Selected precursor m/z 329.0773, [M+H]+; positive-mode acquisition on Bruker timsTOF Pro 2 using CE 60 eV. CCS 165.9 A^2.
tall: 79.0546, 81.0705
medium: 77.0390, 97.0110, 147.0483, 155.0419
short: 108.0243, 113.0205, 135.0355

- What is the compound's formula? C14H14F2N2O3S
- 2D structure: C1C(Cc2nc(-c3ccc(F)cc3F)no2)CCCS1(=O)=O
